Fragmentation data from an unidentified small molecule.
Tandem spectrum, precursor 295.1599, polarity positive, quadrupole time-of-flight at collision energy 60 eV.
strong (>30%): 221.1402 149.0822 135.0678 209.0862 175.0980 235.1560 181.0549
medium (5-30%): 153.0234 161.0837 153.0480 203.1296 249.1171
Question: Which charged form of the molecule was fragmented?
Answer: [M+H]+
Question: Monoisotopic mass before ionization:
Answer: 294.1514
Question: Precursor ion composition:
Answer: C14H23N4OS+
Question: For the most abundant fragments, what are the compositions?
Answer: 221.1402 C11H17N4O+; 209.0862 C9H13N4S+; 175.0980 C9H11N4+; 149.0822 C7H9N4+; 135.0678 C6H7N4+
Question: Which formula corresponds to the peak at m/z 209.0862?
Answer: C9H13N4S+
Question: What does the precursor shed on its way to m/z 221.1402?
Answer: C3H6S
Question: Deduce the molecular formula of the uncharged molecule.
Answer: C14H22N4OS
Question: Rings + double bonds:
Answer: 6
Question: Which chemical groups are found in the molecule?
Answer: alcohol; aniline nitrogen; thioether; piperidine; pyrimidine
Question: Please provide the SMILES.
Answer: CC1CN(c2cc(N3CCSCC3)ncn2)CCC1O
